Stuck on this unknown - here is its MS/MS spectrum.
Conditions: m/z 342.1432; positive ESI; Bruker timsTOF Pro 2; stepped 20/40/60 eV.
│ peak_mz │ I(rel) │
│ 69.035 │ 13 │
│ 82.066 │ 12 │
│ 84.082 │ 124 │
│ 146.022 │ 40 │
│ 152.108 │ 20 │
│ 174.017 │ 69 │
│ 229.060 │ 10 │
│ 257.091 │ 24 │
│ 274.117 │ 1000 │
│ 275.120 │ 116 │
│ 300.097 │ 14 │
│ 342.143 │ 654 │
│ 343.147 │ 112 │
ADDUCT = [M+H]+
NEUTRAL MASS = 341.1351
PRECURSOR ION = C16H19F3N3O2+
FRAGMENTS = 274.117 C12H15F3N3O+, 174.017 C7H3F3NO+, 146.022 C6H3F3N+, 84.082 C5H10N+
DIAGNOSTIC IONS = 84.082 = tetrahydropyridinium (piperidine type)
FORMULA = C16H18F3N3O2
RDBE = 8
GROUPS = amide, pyridine, piperidine, trifluoromethyl
SMILES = C(=O)(NC1CCN(C(=O)C2CC2)CC1)c1cccnc1C(F)(F)F
NAME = N-(1-cyclopropanecarbonylpiperidin-4-yl)-2-(trifluoromethyl)pyridine-3-carboxamide
